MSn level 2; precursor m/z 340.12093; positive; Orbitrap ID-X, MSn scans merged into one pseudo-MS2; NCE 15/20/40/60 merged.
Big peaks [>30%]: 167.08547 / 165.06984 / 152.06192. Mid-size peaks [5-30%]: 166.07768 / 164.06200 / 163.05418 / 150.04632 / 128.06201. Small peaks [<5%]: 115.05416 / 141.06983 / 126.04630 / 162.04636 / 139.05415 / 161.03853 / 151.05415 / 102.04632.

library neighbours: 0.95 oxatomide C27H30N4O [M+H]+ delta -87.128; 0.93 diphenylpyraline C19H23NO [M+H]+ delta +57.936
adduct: [M+H]+
neutral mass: 339.1138
formula: C19H18ClN3O
smiles: Cc1c(Cl)c(C(=O)NC(c2ccccc2)c2ccccc2)nn1C
